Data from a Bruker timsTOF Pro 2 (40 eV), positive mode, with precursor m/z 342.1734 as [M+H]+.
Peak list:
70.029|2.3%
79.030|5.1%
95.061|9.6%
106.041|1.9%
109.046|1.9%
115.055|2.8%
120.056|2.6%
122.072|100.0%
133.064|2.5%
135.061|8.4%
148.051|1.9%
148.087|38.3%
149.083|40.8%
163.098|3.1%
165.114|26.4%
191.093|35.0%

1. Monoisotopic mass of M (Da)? 341.1652
2. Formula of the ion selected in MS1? C18H21FN5O+
3. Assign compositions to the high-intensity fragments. 191.093 C9H11N4O+; 165.114 C8H13N4+; 163.098 C8H11N4+; 148.087 C8H10N3+; 135.061 C9H8F+; 122.072 C6H8N3+; 95.061 C5H7N2+; 79.030 C4H3N2+
4. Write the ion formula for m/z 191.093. C9H11N4O+
5. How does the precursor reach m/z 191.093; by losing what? C9H10FN
6. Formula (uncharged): C18H20FN5O
7. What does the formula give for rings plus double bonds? 11
8. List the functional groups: urea; benzene ring; piperazine; aryl fluoride
9. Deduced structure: O=C(NC1CC1c1ccc(F)cc1)N1CCN(c2cnccn2)CC1
10. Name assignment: N-[(1R,2S)-2-(4-fluorophenyl)cyclopropyl]-4-(pyrazin-2-yl)piperazine-1-carboxamide
